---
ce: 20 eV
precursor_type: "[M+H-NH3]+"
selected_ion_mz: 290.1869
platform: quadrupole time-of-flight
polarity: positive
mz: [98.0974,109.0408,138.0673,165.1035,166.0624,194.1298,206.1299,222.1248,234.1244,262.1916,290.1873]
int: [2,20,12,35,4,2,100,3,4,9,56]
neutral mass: 306.2056
neutral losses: CO (carbon monoxide) to 262.1916, C4H8 (butene) to 234.1244
formula: C16H26N4O2
groups: amide, pyrazole
smiles: Cc1cc(C(=O)N(CC(N)=O)C2CCCC2)nn1C(C)(C)C
name: 2-[1-(1-tert-butyl-5-methyl-1H-pyrazol-3-yl)-N-cyclopentylformamido]acetamide
